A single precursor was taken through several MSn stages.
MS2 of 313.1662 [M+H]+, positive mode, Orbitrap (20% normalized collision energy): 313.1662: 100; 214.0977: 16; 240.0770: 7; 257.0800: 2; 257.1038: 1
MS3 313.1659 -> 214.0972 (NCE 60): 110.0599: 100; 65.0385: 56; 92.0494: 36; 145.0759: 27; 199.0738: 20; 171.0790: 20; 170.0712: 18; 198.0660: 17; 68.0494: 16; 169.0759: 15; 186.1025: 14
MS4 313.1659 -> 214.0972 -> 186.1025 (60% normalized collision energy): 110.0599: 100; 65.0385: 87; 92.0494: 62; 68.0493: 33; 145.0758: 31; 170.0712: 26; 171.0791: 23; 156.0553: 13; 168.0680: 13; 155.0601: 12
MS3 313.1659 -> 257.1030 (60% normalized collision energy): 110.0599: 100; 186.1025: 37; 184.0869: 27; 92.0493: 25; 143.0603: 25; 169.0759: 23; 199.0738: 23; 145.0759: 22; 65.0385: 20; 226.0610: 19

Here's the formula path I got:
C17H21N4O2+ -(C5H9NO)-> C12H12N3O+ -(CO)-> C11H12N3+
C17H21N4O2+ -(C4H8)-> C13H13N4O2+
Formula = C17H20N4O2
Smiles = CCC(C)NC(=O)c1cc2c(=O)n3cccc(C)c3nc2n1C
